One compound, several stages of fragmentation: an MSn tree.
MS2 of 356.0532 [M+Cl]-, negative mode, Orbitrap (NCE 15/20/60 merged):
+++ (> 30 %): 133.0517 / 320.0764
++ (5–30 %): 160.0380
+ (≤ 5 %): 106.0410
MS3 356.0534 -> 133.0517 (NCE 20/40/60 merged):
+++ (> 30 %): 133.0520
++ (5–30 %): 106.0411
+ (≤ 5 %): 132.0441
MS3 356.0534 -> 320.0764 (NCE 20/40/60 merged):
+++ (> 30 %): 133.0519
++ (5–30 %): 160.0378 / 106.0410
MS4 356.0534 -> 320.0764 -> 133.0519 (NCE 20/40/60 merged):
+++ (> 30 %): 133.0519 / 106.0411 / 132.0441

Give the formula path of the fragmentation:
C14H10ClF3N5O- -(C8H5ClF3NO)-> C6H5N4-
C14H10ClF3N5O- -(ClH)-> C14H9F3N5O- -(C8H4F3NO)-> C6H5N4-
1. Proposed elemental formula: C14H10F3N5O
2. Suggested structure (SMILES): O=C(Nc1cccc(C(F)(F)F)c1)Nc1cccn2ncnc12
3. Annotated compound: 3-{[1,2,4]TRIAZOLO[1,5-A]PYRIDIN-8-YL}-1-[3-(TRIFLUOROMETHYL)PHENYL]UREA
